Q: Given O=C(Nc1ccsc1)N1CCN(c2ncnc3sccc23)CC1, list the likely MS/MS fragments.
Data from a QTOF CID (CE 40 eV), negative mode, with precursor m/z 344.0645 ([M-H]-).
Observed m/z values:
135.0008: 2 C6H3N2S-; 150.0121: 100 C6H4N3S-; 164.0281: 3 C7H6N3S-; 176.0269: 7; 190.0292: 3; 190.0466: 2; 219.0706: 60 C10H11N4S-
